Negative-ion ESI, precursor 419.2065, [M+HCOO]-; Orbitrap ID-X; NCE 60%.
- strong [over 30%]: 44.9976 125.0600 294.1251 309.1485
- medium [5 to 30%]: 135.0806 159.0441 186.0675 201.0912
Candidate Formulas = C16H31N4O4P (0.0 ppm), C17H31ClN4O3 (-0.5 ppm), C10H31ClN10OS (-2.3 ppm), C22H30O5 (-2.7 ppm), C13H32F2N6S2 (-4.0 ppm); 26 CHNOPSFCl formulas within 5 ppm
Formula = C22H30O5
Class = Steroids and steroid derivatives / Hydroxysteroids
Groups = ketone; alcohol; steroid-type tetracycle
Name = methylprednisolone
Smiles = CC1CC2C(C(O)CC3(C)C2CCC3(O)C(=O)CO)C2(C)C=CC(=O)C=C12
